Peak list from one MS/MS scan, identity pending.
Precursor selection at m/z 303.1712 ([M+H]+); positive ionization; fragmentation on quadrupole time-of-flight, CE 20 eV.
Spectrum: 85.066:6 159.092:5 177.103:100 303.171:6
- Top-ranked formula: C17H22N2O3
- Compound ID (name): 2-(oxan-2-yl)-N-[2-(2-oxopyrrolidin-1-yl)phenyl]acetamide
- Output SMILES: c1cccc(NC(=O)CC2CCCCO2)c1N1CCCC1=O
